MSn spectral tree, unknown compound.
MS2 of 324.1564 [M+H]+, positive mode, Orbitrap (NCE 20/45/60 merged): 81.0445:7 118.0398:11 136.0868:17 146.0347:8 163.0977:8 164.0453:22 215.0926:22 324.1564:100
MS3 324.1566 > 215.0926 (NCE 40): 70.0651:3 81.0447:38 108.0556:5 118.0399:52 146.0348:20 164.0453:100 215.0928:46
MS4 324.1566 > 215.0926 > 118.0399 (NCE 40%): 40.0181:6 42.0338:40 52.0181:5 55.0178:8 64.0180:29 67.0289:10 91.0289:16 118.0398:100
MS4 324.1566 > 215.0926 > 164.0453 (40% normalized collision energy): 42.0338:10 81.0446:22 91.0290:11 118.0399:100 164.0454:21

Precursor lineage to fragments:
C16H18N7O+ -(C5H7N3)-> C11H11N4O+ -(C5H7NO)-> C6H4N3+
{"formula": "C16H17N7O", "smiles": "Cc1cncnc1N1CCN(C(=O)c2ccc3nccn3n2)CC1"}
